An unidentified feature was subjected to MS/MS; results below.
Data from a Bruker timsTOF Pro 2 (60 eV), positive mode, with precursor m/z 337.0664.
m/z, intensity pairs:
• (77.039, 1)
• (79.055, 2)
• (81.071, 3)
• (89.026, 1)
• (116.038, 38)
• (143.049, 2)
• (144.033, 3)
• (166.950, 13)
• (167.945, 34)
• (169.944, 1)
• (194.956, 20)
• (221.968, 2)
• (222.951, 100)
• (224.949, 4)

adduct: [M+H]+
formula: C14H17BrN4O
smiles: NCC1CCCC1NC(=O)c1n[nH]c2ccc(Br)cc12
